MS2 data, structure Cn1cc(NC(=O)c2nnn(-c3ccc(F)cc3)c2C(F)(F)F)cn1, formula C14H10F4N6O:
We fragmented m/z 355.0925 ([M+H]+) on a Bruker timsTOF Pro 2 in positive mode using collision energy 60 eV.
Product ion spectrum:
> 69.0452 8 <C3H5N2+>
> 81.0449 13 <C4H5N2+>
> 82.0526 8 <C4H6N2+>
> 96.0565 9
> 108.0563 16
> 124.0514 38 <C5H6N3O+>
> 132.0254 25
> 147.0364 10
> 152.0314 14
> 162.0157 31
> 171.0360 9
> 182.0221 100
> 202.0283 18
> 210.0165 32
> 230.0226 12
Ion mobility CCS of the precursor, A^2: 183.0
